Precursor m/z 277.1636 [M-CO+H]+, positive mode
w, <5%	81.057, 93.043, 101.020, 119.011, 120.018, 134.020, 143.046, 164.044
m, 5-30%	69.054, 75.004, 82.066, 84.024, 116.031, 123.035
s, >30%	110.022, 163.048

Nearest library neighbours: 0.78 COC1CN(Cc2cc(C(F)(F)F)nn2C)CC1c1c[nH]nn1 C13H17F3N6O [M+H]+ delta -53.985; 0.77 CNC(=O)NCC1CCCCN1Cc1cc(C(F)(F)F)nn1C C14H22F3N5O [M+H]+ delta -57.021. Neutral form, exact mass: 304.1511. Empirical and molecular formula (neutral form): C13H19F3N4O. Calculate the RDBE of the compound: 5. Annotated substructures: lactam; tertiary amine; pyrazole; trifluoromethyl. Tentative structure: CCC1C(=O)NCCCN1Cc1cc(C(F)(F)F)nn1C. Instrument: Bruker timsTOF Pro 2. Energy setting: 60 eV. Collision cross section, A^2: 161.7.
